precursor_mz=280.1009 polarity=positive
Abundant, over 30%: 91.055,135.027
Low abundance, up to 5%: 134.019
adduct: [M+H]+
formula: C14H17NO3S
fragments: 135.027 C8H7S+, 134.019 C8H6S+, 91.055 C7H7+
smiles: CCN(CCC(=O)O)C(=O)C1CSc2ccccc21
name: 3-[1-(2,3-dihydro-1-benzothiophen-3-yl)-N-ethylformamido]propanoic acid
instrument: Bruker timsTOF Pro 2
collision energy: 60 eV
ccs: 158.5
